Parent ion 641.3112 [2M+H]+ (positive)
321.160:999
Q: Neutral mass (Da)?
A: 320.1525
Q: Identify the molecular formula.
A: C20H20N2O2
Q: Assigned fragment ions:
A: 321.160 C20H21N2O2+
Q: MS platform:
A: Bruker timsTOF Pro 2
Q: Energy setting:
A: 20 eV
Q: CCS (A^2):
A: 262.4
